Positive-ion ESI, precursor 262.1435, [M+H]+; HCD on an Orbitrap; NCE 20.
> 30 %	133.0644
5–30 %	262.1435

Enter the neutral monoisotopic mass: 261.1365. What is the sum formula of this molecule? C15H19NO3. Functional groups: carboxylic acid; amide; benzene ring; piperidine. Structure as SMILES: Cc1cccc(C)c1C(=O)N1CCCC(C(=O)O)C1.
